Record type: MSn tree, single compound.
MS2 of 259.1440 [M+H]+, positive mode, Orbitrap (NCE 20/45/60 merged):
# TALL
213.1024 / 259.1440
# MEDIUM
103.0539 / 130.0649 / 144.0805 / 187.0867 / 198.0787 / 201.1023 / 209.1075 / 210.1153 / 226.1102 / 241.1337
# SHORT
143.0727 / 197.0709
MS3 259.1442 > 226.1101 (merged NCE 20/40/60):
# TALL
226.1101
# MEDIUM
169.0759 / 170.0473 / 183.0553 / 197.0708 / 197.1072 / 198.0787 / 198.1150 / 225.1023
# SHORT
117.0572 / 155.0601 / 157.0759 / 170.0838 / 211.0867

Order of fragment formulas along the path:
C15H19N2O2+ -(CH5O)-> C14H14N2O+
1. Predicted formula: C15H18N2O2
2. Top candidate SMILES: COc1cccc2c(N3CCCC(O)C3)nccc12
